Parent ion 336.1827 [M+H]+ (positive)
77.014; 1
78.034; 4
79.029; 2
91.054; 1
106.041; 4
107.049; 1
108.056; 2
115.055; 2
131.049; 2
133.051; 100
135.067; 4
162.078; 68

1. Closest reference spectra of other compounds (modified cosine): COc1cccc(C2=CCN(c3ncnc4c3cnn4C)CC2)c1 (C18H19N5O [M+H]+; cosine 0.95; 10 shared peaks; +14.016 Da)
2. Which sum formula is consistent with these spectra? C19H21N5O
3. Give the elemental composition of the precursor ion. C19H22N5O+
4. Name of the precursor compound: 4-(2-ethoxyphenyl)-1-{1-methyl-1H-pyrazolo[3,4-d]pyrimidin-4-yl}-1,2,3,6-tetrahydropyridine
5. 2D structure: CCOc1ccccc1C1=CCN(c2ncnc3c2cnn3C)CC1
6. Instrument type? Bruker timsTOF Pro 2
7. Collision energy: 60 eV
8. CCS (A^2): 184.4
